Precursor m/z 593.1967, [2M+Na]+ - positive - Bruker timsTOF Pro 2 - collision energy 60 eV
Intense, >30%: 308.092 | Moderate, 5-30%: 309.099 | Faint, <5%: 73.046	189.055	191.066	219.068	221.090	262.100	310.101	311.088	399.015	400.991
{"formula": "C13H19NO4S", "groups": "sulfonamide; pyrrolidine; furan", "smiles": "O=S(=O)(CC1CCCO1)N1CCCC1c1ccco1"}
